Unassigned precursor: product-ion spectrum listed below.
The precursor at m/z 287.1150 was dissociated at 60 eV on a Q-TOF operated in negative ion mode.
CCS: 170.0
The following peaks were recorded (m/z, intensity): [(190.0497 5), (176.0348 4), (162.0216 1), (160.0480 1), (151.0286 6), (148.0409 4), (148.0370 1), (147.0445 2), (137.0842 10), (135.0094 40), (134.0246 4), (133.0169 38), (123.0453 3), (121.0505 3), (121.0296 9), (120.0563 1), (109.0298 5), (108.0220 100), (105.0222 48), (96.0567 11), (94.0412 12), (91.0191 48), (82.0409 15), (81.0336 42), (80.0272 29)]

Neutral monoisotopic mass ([M-H]-): 287.1150 + 1.0073 = 288.1223 Da
Mass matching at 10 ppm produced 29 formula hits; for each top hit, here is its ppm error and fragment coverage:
C14H16N4O3 +0.1 ppm, 99%
C9H17ClN8O +3.1 ppm, 98%
C8H17N8O2P +3.7 ppm, 100%
Tie-break: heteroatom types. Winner C14H16N4O3 (+0.1 ppm, RDBE 9); runner-up C8H17N8O2P needs more element kinds.
Assigned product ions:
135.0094 C7H3O3-, loss of C7H12N4
91.0191 C6H3O-, loss of C8H12N4O2
82.0409 C3H4N3-, loss of C11H11NO3
81.0336 C5H5O-, loss of C9H10N4O2
80.0272 C3H2N3-, loss of C11H13NO3
Substructure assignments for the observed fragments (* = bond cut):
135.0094 *Oc1ccc(C(*)=O)c(O)c1
91.0191 *c1ccc(*)c(O)c1
Taken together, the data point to COc1ccc(C(=O)NC2CCc3ncnn3C2)c(O)c1 (C14H16N4O3).
